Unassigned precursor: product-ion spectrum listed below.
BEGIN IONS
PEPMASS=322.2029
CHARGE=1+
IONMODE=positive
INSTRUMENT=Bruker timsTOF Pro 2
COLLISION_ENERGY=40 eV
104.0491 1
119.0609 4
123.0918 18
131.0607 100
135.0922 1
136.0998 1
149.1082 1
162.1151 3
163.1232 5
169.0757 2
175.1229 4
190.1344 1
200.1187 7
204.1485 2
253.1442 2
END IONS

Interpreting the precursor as [M+H]+ gives M = 322.2029 - 1.0073, i.e. 321.1956 Da.
10 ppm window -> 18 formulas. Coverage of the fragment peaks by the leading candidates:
C19H23N5 +0.9 ppm, 100%
C16H24FN5O -2.7 ppm, 97%
C18H28ClN3 -4.8 ppm, 93%
C16H27N5S -9.6 ppm, 97%
Top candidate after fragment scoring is C19H23N5 at +0.9 ppm with RDBE 11.
Candidate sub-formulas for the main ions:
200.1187 C12H14N3+, loss of C7H10N2
175.1229 C11H15N2+, loss of C8H9N3
163.1232 C10H15N2+, loss of C9H9N3
131.0607 C8H7N2+, loss of C11H17N3
123.0918 C7H11N2+, loss of C12H13N3
119.0609 C7H7N2+, loss of C12H17N3
Product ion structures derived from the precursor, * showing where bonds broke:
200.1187 *C1CCCN1Cc1cccc2nccn12
175.1229 *CCCC(*)c1nc2c([nH]1)CCCC2
163.1232 *CCC(*)c1nc2c([nH]1)CCCC2
131.0607 *Cc1cccc2nccn12
Assigned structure C1CCN(Cc2cccc3nccn23)C1c1nc2c([nH]1)CCCC2; molecular formula C19H23N5.
